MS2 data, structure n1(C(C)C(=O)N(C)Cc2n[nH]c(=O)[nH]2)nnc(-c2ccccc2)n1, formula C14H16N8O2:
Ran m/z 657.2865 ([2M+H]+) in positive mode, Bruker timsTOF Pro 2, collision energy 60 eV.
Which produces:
* mz 98.035, RelativeIntensity 26
* mz 104.050, RelativeIntensity 8
* mz 139.062, RelativeIntensity 100
* mz 145.076, RelativeIntensity 8
* mz 166.085, RelativeIntensity 8
* mz 167.094, RelativeIntensity 8
* mz 188.082, RelativeIntensity 8
* mz 203.106, RelativeIntensity 6
Ion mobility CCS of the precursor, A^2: 240.8
